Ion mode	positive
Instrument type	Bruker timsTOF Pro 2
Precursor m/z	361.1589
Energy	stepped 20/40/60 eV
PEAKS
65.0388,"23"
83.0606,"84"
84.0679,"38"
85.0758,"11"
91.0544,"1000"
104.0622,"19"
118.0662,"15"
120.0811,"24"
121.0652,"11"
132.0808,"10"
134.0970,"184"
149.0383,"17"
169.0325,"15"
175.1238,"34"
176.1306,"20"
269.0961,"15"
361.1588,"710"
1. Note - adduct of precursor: [M+H]+
2. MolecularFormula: C19H24N2O3S
3. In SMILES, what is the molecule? Cc1cc(S(=O)(=O)N2CCN(Cc3ccccc3)CC2)ccc1OC
